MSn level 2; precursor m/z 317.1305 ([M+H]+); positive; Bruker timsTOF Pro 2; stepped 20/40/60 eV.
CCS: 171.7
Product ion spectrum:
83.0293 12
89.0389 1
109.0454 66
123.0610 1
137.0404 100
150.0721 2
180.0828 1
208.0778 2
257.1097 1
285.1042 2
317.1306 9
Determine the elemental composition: C17H17FN2O3. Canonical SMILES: COC(=O)CN(C(=O)c1cc(C)cc(F)c1)c1cccc(C)n1.
